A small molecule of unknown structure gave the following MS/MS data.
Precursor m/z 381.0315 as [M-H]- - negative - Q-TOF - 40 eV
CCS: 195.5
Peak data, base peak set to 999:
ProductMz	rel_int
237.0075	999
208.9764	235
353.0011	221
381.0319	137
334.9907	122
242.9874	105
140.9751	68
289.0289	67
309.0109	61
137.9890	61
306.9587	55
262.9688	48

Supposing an [M-H]- ion, M works out to 381.0315 + 1.0073 = 382.0388 Da.
Elemental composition C16H15ClN2O5S (-0.6 ppm, RDBE 10), picked from 204 formulas within 10 ppm.
Explaining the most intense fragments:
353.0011 C14H10ClN2O5S-, loss of ethylene (C2H4)
334.9907 C14H8ClN2O4S-, loss of ethanol (C2H6O)
309.0109 C13H10ClN2O3S-, loss of C3H4O2
306.9587 C12H4ClN2O4S-, loss of C4H10O
289.0289 C13H9N2O4S-, loss of C3H5ClO
262.9688 C11H4ClN2O2S-, loss of C5H10O3
242.9874 C11H3N2O3S-, loss of C5H11ClO2
140.9751 C6H2ClO2-, loss of C10H12N2O3S
137.9890 C5H2N2OS-, loss of C11H12ClO4
Substructures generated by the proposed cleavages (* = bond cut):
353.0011 *OC(=O)Cc1csc(NC(=O)c2cc(Cl)c3c(c2)OCCO3)n1
334.9907 *C(=O)Cc1csc(NC(=O)c2cc(Cl)c3c(c2)OCCO3)n1
309.0109 *Cc1csc(NC(=O)c2cc(Cl)c3c(c2)OCCO3)n1
Identification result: ethyl 2-[2-(8-chloro-2,3-dihydro-1,4-benzodioxine-6-amido)-1,3-thiazol-4-yl]acetate (C16H15ClN2O5S) with SMILES CCOC(=O)Cc1csc(NC(=O)c2cc(Cl)c3c(c2)OCCO3)n1.
A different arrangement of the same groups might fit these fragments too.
